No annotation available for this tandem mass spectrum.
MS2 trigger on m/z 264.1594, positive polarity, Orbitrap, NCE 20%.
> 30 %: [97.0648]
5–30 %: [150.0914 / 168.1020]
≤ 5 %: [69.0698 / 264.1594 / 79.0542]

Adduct [M+H]+ -> M = 264.1594 - 1.0073 = 263.1521 Da
Candidates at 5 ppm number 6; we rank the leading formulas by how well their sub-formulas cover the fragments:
C15H21NO3 -0.1 ppm, 100%
C8H21N7OS -2.7 ppm, 91%
C9H22N5O2P +3.8 ppm, 91%
C10H22ClN5O +3.2 ppm, 85%
No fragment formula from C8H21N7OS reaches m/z 150.0914, yet C15H21NO3 explains it as C9H12NO+.
C15H21NO3 was retained as the molecular formula: -0.1 ppm, RDBE 6, best fragment agreement.
Fragment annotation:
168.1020 C9H14NO2+, loss of C6H8O
150.0914 C9H12NO+, loss of C6H10O2
97.0648 C6H9O+, loss of C9H13NO2
Possible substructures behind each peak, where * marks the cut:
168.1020 *Nc1ccc(CCO)cc1OC
150.0914 *CCc1ccc(N*)c(OC)c1
97.0648 *C(=O)C1CC1(C)C
The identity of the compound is C(=O)(Nc1ccc(CCO)cc1OC)C1CC1(C)C, formula C15H21NO3.
Isomeric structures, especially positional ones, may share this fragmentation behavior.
